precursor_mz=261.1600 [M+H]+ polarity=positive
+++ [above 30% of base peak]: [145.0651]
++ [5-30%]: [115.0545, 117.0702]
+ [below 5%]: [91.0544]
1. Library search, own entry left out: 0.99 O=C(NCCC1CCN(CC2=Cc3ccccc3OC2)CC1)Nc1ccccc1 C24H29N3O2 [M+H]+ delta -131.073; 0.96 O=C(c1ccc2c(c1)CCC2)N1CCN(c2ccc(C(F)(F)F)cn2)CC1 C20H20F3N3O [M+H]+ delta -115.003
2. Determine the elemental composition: C15H20N2O2
3. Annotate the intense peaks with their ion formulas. 145.0651 C10H9O+, 117.0702 C9H9+, 115.0545 C9H7+
4. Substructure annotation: amide; secondary amine; benzene ring; alkyne
5. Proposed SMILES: C#CCOc1ccc(CNC(C)CC(=O)NC)cc1
6. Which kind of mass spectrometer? Bruker timsTOF Pro 2
7. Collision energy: 20 eV
8. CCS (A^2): 166.9
